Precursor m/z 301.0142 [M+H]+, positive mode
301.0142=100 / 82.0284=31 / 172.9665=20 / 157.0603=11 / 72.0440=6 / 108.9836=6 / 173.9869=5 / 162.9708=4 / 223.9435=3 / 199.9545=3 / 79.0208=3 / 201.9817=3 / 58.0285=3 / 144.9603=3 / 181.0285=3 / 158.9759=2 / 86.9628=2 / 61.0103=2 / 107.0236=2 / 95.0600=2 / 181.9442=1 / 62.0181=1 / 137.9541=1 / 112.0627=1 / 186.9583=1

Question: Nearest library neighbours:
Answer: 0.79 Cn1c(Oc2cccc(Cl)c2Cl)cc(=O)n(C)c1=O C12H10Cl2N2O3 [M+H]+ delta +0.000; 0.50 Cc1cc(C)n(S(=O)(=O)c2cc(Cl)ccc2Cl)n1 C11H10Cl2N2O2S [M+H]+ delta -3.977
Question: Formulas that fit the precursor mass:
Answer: C12H10Cl2N2O3 (+0.3 ppm), C9H6F2N6S2 (+1.9 ppm), C16H9FOS2 (-3.2 ppm), C6H11Cl2N6O2P (+3.7 ppm); 39 CHNOPSFCl formulas within 5 ppm
Question: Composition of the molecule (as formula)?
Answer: C12H10Cl2N2O3
Question: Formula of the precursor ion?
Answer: C12H11Cl2N2O3+
Question: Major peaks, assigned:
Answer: 162.9708 C6H5Cl2O+; 157.0603 C6H9N2O3+; 108.9836 C6H2Cl+
Question: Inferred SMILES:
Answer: Cn1c(Oc2ccc(Cl)c(Cl)c2)cc(=O)n(C)c1=O
Question: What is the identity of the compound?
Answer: 6-(3,4-dichlorophenoxy)-1,3-dimethyl-2,4(1H,3H)-pyrimidinedione
Question: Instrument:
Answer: Orbitrap ID-X
Question: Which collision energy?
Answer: merged NCE 20/60
